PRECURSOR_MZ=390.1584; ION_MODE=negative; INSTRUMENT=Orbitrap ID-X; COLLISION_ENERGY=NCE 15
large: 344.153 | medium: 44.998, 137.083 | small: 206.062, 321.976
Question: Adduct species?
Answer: [M+HCOO]-
Question: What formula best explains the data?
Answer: C17H20FN5O2
Question: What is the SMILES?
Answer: c12nc(C)nn1CCN(C(=O)NC1CCCOc3cc(F)ccc31)C2
